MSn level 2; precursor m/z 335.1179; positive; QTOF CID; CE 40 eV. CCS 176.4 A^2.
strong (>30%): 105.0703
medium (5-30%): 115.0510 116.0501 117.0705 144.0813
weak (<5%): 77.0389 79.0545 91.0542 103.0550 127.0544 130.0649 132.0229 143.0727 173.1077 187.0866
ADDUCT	[M+H]+
NEUTRAL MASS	334.1100
FRAGMENTS	117.0705 C9H9+; 115.0510 C4H7N2O2+; 105.0703 C8H9+
FORMULA	C15H18N4O3S
GROUPS	amide; urea; thioether; benzene ring
SMILES	c1cccc(C(C)Cc2nnc(SCC(=O)NC(=O)NC)o2)c1
